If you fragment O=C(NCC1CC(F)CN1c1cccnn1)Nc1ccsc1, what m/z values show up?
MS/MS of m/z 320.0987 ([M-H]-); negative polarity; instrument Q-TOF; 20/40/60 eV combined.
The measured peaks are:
strong (>30%): 98.0074 [C4H4NS-] 94.0415 [C4H4N3-]
medium (5-30%): 96.9996 [C4H3NS-] 201.0766 300.0918 [C14H14N5OS-]
weak (<5%): 175.0972 [C9H11N4-] 221.0856
CCS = 175.0
